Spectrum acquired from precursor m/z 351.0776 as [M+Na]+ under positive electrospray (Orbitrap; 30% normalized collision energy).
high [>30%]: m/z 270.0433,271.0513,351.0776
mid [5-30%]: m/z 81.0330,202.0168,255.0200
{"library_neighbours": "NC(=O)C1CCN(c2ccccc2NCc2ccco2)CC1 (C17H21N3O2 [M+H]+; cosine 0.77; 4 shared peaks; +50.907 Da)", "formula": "C17H16N2O3S", "smiles": "COc1cccc2sc(N(Cc3ccco3)C(=O)C3CC3)nc12"}
